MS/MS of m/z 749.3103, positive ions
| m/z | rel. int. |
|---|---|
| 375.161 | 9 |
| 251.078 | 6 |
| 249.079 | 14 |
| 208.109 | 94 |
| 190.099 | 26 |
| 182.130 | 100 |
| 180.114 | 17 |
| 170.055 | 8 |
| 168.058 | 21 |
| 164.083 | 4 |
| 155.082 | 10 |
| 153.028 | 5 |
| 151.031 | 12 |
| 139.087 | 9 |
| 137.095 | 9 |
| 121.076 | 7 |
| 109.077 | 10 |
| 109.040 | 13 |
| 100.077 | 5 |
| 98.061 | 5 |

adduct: [2M+H]+
formula: C19H23ClN4O2
precursor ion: C38H47Cl2N8O4+
fragments: 249.079 C13H14ClN2O+; 182.130 C9H16N3O+; 180.114 C9H14N3O+; 168.058 C9H11ClN+; 155.082 C7H11N2O2+; 151.031 C9H8Cl+; 109.077 C6H9N2+; 109.040 C5H5N2O+
smiles: Cn1cc(C2(C)CN(C(=O)NC3CC3c3ccc(Cl)cc3)CCO2)cn1
instrument: Bruker timsTOF Pro 2
collision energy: 60 eV
ccs: 254.9
